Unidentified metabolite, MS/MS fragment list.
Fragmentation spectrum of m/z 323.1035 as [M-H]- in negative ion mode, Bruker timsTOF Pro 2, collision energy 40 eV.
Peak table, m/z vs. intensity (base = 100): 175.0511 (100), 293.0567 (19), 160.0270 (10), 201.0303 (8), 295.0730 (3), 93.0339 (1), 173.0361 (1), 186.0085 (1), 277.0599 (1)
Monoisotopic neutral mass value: 324.1110. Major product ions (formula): 293.0567 C16H9N2O4-, 175.0511 C9H7N2O2-, 160.0270 C8H4N2O2-. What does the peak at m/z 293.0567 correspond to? C16H9N2O4-. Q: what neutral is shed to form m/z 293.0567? C2H6. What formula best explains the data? C18H16N2O4. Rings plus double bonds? 12. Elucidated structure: CCOc1ccccc1C(=O)Nc1ccc2c(c1)C(=O)N(C)C2=O.
